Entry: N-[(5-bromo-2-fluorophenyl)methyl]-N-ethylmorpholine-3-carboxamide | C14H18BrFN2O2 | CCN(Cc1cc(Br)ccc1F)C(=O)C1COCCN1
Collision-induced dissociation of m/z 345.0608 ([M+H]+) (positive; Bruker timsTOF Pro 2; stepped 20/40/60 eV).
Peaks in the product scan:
{232.014, 999} C9H12BrFN+, {86.061, 922} C4H8NO+, {186.956, 774} C7H5BrF+, {345.062, 260} C14H19BrFN2O2+, {108.038, 66} C7H5F+, {147.081, 24}
CCS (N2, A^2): 172.1
